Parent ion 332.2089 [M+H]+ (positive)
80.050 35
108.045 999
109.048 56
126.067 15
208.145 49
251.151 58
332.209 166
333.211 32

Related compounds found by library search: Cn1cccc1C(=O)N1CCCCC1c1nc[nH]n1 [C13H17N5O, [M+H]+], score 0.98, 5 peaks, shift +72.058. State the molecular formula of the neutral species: C17H25N5O2. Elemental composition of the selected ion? C17H26N5O2+. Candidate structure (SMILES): Cn1ccc(C(=O)NC2CCCCC2Cc2nn(C)c(=O)n2C)c1. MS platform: Bruker timsTOF Pro 2. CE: 20/40/60 eV combined. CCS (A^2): 183.5.
